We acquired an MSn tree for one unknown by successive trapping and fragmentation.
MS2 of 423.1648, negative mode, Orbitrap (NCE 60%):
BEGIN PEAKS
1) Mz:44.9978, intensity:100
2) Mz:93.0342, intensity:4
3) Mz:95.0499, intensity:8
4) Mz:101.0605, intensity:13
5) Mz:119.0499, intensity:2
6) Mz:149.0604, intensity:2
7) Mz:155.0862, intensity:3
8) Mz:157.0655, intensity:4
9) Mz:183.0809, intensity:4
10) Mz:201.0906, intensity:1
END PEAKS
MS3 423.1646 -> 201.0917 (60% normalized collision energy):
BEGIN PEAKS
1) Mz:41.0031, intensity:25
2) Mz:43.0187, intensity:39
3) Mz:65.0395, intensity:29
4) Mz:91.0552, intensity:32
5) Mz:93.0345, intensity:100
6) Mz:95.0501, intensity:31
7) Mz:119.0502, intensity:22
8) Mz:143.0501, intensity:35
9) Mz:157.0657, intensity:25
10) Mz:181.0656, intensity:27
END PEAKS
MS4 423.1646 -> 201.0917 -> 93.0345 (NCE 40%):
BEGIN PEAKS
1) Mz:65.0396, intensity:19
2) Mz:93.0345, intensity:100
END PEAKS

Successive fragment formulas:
C21H27O9- -(C8H14O7)-> C13H13O2-
{"adduct": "[M+HCOO]-", "formula": "C20H26O7", "class": "Lipids and lipid-like molecules > Prenol lipids > Terpene lactones", "smiles": "O=C1OC2C=C(CO)CCC=C(C=O)C(O)C(OC(=O)C(C)CC)C2C1=C", "main_family": "Asteraceae"}
